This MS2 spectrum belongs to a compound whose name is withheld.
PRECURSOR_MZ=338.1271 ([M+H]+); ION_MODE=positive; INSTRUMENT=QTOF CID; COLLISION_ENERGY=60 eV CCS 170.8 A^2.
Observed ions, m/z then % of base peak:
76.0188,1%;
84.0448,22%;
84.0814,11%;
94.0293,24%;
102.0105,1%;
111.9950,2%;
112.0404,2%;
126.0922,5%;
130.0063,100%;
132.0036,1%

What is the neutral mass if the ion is [M+H]+? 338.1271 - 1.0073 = 337.1198 Da.
10 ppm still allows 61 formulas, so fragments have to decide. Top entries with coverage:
C11H17F2N5O5 +0.1 ppm, 100%
C16H20ClN3O3 +1.5 ppm, 99%
C15H20N3O4P +2.0 ppm, 100%
Same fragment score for C16H20ClN3O3 and C11H17F2N5O5; reported formula C16H20ClN3O3 (error +1.5 ppm, RDBE 8).
Consistent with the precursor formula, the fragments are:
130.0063 C5H5ClNO+, loss of C11H16N2O2
126.0922 C7H12NO+, loss of C9H9ClN2O2
94.0293 C5H4NO+, loss of C11H17ClN2O2
84.0814 C5H10N+, loss of C11H11ClN2O3; tetrahydropyridinium (piperidine type)
84.0448 C4H6NO+, loss of C12H15ClN2O2
Parts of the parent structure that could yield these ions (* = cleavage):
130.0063 *Oc1cncc(Cl)c1
126.0922 *CC(=O)N1CCC(*)CC1
94.0293 *Oc1cncc(*)c1
84.0814 *C1CCN(*)CC1
What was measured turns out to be O=C1CCC(CC(=O)N2CCC(Oc3cncc(Cl)c3)CC2)N1, i.e. C16H20ClN3O3.
